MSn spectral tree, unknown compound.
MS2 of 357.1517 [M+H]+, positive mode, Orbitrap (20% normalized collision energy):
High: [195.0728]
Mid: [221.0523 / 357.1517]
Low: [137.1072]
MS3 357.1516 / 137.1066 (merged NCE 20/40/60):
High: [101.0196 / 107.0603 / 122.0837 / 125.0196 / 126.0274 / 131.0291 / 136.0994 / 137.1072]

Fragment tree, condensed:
C19H19F2N4O+, minus C11H6F2N2O gives C8H13N2+
FORMULA: C19H18F2N4O
CLASS: Quinolines and derivatives / Haloquinolines
SMILES: Cc1cc(NC(=O)Nc2ccc(N(C)C)cc2)c2cc(F)cc(F)c2n1
